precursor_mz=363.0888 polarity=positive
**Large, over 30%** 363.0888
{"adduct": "[M+H]+", "candidate_formulas": "C13H25Cl2O5P (-0.4 ppm), C11H12F6N4O3 (+0.5 ppm), C16H16Cl2N6 (+0.5 ppm), C16H12F2N4O4 (-3.1 ppm), C11H23O9PS (+4.1 ppm); 69 CHNOPSFCl formulas within 5 ppm", "formula": "C11H12F6N4O3", "instrument": "Orbitrap ID-X", "collision_energy": "20% (normalized)"}
